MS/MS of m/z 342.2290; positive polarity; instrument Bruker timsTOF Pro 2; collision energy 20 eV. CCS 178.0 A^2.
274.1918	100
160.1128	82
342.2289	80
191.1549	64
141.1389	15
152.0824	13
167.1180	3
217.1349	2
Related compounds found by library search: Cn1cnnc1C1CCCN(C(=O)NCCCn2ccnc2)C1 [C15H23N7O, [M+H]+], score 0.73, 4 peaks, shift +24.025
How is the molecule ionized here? [M+H]+
Formulas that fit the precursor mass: C19H27N5O (+0.5 ppm), C12H32N5O4P (+7.4 ppm), C16H31N5OS (-9.4 ppm); 19 CHNOPSFCl formulas within 10 ppm
State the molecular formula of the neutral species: C19H27N5O
Anyone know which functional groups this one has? aniline nitrogen, urea, benzene ring, piperidine, imidazole
Molecular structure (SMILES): CN(C(=O)NCCCn1ccnc1)C1CCCN(c2ccccc2)C1
Record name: 3-[3-(1H-imidazol-1-yl)propyl]-1-methyl-1-(1-phenylpiperidin-3-yl)urea
